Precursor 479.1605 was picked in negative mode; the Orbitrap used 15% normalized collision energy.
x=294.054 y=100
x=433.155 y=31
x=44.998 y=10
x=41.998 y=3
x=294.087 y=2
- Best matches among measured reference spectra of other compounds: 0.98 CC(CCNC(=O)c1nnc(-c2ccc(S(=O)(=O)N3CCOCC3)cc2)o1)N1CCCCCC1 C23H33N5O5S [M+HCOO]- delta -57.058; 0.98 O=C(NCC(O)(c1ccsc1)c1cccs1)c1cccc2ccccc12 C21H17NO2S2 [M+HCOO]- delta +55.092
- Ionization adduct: [M+HCOO]-
- Monoisotopic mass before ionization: 434.1624
- Which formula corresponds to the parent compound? C20H26N4O5S
- Write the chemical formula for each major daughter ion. 433.155 C20H25N4O5S-; 294.054 C12H12N3O4S-; 41.998 CNO-
- Any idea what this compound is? N-(4-METHYLCYCLOHEXYL)-5-[4-(MORPHOLINE-4-SULFONYL)PHENYL]-1,3,4-OXADIAZOLE-2-CARBOXAMIDE
- Identify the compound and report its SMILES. CC1CCC(NC(=O)c2nnc(-c3ccc(S(=O)(=O)N4CCOCC4)cc3)o2)CC1
